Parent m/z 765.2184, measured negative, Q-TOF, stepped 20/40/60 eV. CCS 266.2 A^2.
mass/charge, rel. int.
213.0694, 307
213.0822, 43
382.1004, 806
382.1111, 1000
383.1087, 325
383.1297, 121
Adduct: [2M-H]-
Formula: C17H19F2N3O3S
Rdbe: 9
